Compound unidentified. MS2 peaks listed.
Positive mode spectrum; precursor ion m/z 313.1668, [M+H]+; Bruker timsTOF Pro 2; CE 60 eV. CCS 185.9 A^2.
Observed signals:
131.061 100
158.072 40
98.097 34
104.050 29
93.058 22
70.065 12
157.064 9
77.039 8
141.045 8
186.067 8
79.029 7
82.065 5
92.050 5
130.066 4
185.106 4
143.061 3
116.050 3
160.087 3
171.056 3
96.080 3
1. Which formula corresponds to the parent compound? C17H20N4O2
2. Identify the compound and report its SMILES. CC1NCCCC1C(=O)Nc1ccc(Oc2cnccn2)cc1
